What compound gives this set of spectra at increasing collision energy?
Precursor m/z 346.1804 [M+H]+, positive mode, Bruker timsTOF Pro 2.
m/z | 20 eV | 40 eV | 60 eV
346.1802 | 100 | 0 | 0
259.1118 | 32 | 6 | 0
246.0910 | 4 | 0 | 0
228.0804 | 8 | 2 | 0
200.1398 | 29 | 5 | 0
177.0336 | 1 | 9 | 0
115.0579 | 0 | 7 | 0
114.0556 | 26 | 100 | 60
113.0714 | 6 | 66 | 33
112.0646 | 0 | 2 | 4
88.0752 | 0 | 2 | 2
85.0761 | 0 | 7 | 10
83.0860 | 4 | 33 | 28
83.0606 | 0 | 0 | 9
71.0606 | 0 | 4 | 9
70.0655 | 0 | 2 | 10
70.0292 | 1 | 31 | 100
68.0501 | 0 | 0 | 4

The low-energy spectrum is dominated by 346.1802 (C15H28N3O4S+), the high-energy spectrum by 70.0292 (C3H4NO+).
FRAGMENTS: 259.1118 C11H19N2O3S+, 200.1398 C9H18N3O2+, 114.0556 C5H8NO2+, 113.0714 C5H9N2O+, 83.0860 C6H11+, 70.0655 C4H8N+, 70.0292 C3H4NO+
FORMULA: C15H27N3O4S
SMILES: O=C(N1CCOCC1)N1CCN(S(=O)(=O)C2CCCCC2)CC1
